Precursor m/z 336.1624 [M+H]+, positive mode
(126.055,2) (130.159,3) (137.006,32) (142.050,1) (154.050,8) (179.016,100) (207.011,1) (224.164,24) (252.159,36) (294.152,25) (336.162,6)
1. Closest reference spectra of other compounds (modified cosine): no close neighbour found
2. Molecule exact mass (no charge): 335.1555
3. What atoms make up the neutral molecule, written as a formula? C18H25NO3S
4. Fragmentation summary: 252.159 C14H22NO3+; 179.016 C9H7O2S+; 137.006 C7H5OS+
5. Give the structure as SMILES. C1(c2cccs2)C(C(C)=O)=C(O)C(=O)N1CC(CC)CCCC
6. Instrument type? Orbitrap ID-X
7. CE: NCE 20
